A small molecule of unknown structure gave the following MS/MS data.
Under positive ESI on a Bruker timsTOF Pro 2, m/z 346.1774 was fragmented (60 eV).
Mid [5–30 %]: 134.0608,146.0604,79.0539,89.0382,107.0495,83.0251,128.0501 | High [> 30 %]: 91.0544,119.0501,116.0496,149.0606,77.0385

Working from [M+H]+: M = 346.1774 - 1.0073 = 345.1701 Da.
Exam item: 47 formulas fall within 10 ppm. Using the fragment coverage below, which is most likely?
C16H20FN7O -3.5 ppm, 100%
C18H23N3O4 +3.7 ppm, 100%
C18H24ClN5 -5.5 ppm, 98%
C23H23NO2 -8.0 ppm, 98%
C16H20FN7O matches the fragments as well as C18H23N3O4; still, the formula is C18H23N3O4 (+3.7 ppm, RDBE 9).
Breaking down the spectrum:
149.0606 C9H9O2+, loss of C9H15N3O2
119.0501 C8H7O+, loss of C10H17N3O3
116.0496 C8H6N+, loss of C10H18N2O4
91.0544 C7H7+, loss of C11H17N3O4; benzyl/tropylium
77.0385 C6H5+, loss of C12H19N3O4; phenyl
Putative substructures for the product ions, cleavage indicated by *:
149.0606 *C(=O)c1ccccc1COC
119.0501 *c1ccccc1COC
91.0544 *Cc1ccccc1*
77.0385 *c1ccccc1*
These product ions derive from COCc1ccccc1C(=O)NCC1CC(c2nc(C)no2)CC1O, molecular formula C18H23N3O4.
